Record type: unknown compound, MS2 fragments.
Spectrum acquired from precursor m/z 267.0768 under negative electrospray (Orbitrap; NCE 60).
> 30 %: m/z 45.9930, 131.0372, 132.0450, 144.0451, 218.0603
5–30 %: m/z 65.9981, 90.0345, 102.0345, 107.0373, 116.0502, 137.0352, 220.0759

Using [M-H]-, the arithmetic 267.0768 + 1.0073 gives 268.0841 Da for M.
Formula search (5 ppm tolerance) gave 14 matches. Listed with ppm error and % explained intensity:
C9H13N6O2P +1.2 ppm, 86%
C15H12N2O3 -2.7 ppm, 100%
C8H9FN8O2 +3.1 ppm, 86%
Looks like C15H12N2O3 is the answer: fragments fit, -2.7 ppm, RDBE 11.
With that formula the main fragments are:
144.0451 C9H6NO-, loss of C6H5NO2
132.0450 C8H6NO-, loss of C7H5NO2
131.0372 C8H5NO-, loss of C7H6NO2
116.0502 C8H6N-, loss of C7H5NO3
45.9930 NO2-, loss of C15H11NO
Note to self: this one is O=[N+]([O-])c1cccc(NC=CC(=O)c2ccccc2)c1, C15H12N2O3.
